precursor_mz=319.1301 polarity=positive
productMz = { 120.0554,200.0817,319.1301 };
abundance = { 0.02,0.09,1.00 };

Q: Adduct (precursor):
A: [M+H]+
Q: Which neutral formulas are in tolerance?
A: C9H15F5N6O (+0.2 ppm), C17H14N6O (-0.3 ppm), C19H17F3O (-1.0 ppm); 30 CHNOPSFCl formulas within 5 ppm
Q: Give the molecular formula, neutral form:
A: C17H14N6O
Q: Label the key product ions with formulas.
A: 200.0817 C11H10N3O+
Q: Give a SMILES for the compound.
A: Cc1cc(NC(=O)c2ccc3nccn3n2)n(-c2ccccc2)n1
Q: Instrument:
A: Orbitrap ID-X
Q: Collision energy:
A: NCE 20%
